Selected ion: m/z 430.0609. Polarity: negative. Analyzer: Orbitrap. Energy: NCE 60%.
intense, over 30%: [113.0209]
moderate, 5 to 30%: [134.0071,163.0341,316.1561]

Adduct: [M+Cl]-
Candidate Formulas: C18H16F3N3O2S (-0.1 ppm), C13H19F6N3S2 (-2.4 ppm), C13H19F2N5O3S2 (+4.5 ppm); 89 CHNOPSFCl formulas within 5 ppm
Formula: C18H16F3N3O2S
Fragments: 134.0071 C7H4NS-; 113.0209 C6H3F2-
Groups: amide, benzene ring, thiazole, trifluoromethyl
Smiles: CN(CC(=O)NCc1ccc(OC(F)(F)F)cc1)c1nc2ccccc2s1
